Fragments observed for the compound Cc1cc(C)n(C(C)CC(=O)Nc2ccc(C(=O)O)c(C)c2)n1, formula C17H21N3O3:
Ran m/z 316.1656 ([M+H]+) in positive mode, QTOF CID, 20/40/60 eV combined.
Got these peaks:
  (69.034, 9) C4H5O+
  (77.039, 8) C6H5+
  (93.058, 13) C6H7N+
  (97.076, 88) C5H9N2+
  (108.081, 29) C7H10N+
  (123.092, 20) C7H11N2+
  (135.044, 8) C8H7O2+
  (150.055, 7) C8H8NO2+
  (165.102, 100) C9H13N2O+
  (178.050, 7) C9H8NO3+
  (220.097, 58) C12H14NO3+
  (316.166, 22) C17H22N3O3+
